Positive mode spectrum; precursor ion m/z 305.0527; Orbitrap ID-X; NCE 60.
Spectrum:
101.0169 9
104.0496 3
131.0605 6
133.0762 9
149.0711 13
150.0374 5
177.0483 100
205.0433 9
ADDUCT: [M+H]+
NEUTRAL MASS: 304.0453
PRECURSOR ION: C13H13N4OS2+
FORMULA: C13H12N4OS2
GROUPS: amide, nitrile, thioether, pyridine, thiazole
SMILES: Cc1cc(C)c(C#N)c(SCC(=O)Nc2nccs2)n1
